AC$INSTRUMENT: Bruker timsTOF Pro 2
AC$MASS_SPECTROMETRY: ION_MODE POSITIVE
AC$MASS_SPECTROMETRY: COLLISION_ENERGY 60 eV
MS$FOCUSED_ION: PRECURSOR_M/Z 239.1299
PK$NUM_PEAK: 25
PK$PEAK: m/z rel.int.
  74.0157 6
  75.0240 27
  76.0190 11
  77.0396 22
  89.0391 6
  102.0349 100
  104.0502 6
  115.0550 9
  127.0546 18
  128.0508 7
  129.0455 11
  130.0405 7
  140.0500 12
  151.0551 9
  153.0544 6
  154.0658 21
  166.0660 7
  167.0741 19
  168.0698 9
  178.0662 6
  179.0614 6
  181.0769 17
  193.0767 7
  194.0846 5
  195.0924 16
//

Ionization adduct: [M+H-H2O]+. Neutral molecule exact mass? 256.1324. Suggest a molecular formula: C14H16N4O. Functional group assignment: alcohol; nitrile; benzene ring. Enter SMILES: c1(CC(C)(O)CC)cn(-c2ccccc2C#N)nn1. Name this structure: 2-[4-(2-hydroxy-2-methylbutyl)-1H-1,2,3-triazol-1-yl]benzonitrile.
